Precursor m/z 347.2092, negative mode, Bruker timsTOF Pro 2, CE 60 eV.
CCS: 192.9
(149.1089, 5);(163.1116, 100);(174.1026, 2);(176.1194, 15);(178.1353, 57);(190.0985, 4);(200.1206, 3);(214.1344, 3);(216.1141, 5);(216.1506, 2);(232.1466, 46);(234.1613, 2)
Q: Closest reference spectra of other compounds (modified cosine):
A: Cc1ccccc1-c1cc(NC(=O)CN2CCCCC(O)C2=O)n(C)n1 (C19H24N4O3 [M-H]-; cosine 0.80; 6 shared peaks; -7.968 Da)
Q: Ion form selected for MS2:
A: [M-H]-
Q: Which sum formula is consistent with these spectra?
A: C18H28N4O3
Q: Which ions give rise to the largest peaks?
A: 232.1466 C13H18N3O-; 178.1353 C10H16N3-; 176.1194 C10H14N3-
Q: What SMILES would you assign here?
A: Cn1nc(C2CCCCC2)cc1NC(=O)CCC(=O)N1CCOCC1
